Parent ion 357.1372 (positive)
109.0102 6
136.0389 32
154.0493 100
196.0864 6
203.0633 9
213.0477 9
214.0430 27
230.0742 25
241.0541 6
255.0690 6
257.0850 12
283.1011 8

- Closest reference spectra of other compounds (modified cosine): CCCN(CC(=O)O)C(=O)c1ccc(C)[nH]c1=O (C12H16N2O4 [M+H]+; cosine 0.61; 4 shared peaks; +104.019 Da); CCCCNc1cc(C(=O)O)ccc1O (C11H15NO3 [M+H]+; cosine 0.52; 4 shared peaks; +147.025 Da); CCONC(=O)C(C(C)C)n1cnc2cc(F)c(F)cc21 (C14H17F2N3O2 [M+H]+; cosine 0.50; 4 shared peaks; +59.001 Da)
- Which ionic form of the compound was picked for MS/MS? [M+H]+
- Formula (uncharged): C18H20N4O2S
- Main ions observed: 230.0742 C12H12N3S+; 214.0430 C11H8N3S+; 213.0477 C12H9N2S+; 203.0633 C11H11N2S+; 136.0389 C7H6NO2+
- Instrument: Orbitrap ID-X
- Which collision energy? 60% (normalized)
